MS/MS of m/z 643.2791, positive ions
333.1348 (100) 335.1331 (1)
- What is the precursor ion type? [2M+Na]+
- Formula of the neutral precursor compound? C16H23ClN2O2
- Which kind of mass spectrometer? Bruker timsTOF Pro 2
- Which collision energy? 40 eV
- Collision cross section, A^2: 261.2
